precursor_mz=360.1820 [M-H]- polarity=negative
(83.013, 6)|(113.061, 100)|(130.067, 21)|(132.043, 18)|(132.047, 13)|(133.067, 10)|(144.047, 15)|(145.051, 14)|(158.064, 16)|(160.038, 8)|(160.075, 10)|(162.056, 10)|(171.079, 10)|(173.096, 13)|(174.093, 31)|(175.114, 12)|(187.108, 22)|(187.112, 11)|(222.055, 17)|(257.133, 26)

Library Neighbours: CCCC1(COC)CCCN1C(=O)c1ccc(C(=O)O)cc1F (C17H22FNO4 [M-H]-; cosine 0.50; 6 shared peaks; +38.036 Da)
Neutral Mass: 361.1889
Formula: C20H27NO5
Groups: carboxylic acid; amide; methoxy; benzene ring; morpholine
Smiles: C1CCCC1(C(=O)N1CCOC(CC(=O)O)C1)c1ccc(C)c(OC)c1
Instrument: Bruker timsTOF Pro 2
Collision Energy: 60 eV
Ccs: 186.3
